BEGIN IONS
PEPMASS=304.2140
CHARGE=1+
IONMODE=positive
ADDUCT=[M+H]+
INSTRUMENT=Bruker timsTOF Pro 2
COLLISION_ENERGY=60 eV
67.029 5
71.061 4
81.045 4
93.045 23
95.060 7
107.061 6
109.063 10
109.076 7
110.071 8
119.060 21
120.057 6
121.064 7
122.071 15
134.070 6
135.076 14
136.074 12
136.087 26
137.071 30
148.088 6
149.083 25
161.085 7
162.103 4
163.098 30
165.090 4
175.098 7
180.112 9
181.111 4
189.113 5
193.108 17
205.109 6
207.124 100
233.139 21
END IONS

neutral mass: 303.2059
precursor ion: C16H26N5O+
fragments: 233.139 C12H17N4O+, 207.124 C10H15N4O+, 193.108 C9H13N4O+, 163.098 C8H11N4+, 149.083 C7H9N4+, 136.087 C7H10N3+, 122.071 C6H8N3+, 119.060 C7H7N2+
formula: C16H25N5O
rdbe: 7
groups: tertiary amine, aniline nitrogen, piperazine, morpholine, pyrimidine
smiles: c1nc(N2CCOCC2)cc(N2CCN(CC3CC3)CC2)n1
name: 4-{6-[4-(cyclopropylmethyl)piperazin-1-yl]pyrimidin-4-yl}morpholine
